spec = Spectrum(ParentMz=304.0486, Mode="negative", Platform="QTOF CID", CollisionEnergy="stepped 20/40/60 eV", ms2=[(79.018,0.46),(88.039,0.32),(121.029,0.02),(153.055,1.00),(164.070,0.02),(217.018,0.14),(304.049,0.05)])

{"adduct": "[M-H]-", "precursor_ion": "C11H14NO7S-", "formula": "C11H15NO7S", "rdbe": "5", "smiles": "COC(=O)c1c(C)oc(C)c1S(=O)(=O)N(C)CC(=O)O", "name": "2-[N-methyl-4-(methoxycarbonyl)-2,5-dimethylfuran-3-sulfonamido]acetic acid"}
